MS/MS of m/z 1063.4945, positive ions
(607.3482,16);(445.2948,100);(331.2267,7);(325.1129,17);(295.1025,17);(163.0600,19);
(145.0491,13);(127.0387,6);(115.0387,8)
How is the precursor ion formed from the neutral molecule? [M+H]+. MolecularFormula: C50H78O24. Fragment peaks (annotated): 607.3482 C33H51O10+, 445.2948 C27H41O5+, 325.1129 C12H21O10+, 163.0600 C6H11O5+, 145.0491 C6H9O4+, 127.0387 C6H7O3+, 115.0387 C5H7O3+. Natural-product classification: Terpenoids; Steroids; Spirostane steroids. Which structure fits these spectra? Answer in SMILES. CC1CCC2(OC1)OC1CC3C4CCC5CC(OC6OC(CO)C(OC7OC(CO)C(O)C(OC8OCC(O)C(O)C8O)C7OC7OC(CO)C(O)C(O)C7O)C(O)C6O)C(O)CC5(C)C4=CC(=O)C3(C)C1C2C. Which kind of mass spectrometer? Orbitrap ID-X. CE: NCE 20%.
